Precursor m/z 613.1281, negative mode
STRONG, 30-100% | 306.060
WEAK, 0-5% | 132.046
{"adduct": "[2M-H]-", "formula": "C15H14FNO3S", "name": "1-[2-(1-benzothiophen-3-yl)acetyl]-3-fluoropyrrolidine-3-carboxylic acid", "smiles": "O=C(Cc1csc2ccccc12)N1CCC(F)(C(=O)O)C1", "instrument": "Bruker timsTOF Pro 2", "collision_energy": "20 eV", "ccs": "229.1"}
